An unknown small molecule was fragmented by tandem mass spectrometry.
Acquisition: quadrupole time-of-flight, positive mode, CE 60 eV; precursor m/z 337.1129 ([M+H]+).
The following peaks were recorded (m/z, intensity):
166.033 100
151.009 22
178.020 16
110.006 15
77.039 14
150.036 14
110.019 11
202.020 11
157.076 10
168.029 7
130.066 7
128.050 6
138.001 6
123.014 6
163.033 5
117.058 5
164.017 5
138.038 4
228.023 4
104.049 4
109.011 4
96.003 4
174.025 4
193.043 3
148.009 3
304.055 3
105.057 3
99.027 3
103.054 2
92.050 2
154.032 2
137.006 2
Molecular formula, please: C18H16N4OS. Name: 6-ethyl-2-[(1-phenyl-1H-pyrazol-4-yl)methyl]-3H,4H-thieno[2,3-d]pyrimidin-4-one. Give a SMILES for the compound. CCc1cc2c(=O)[nH]c(Cc3cnn(-c4ccccc4)c3)nc2s1.
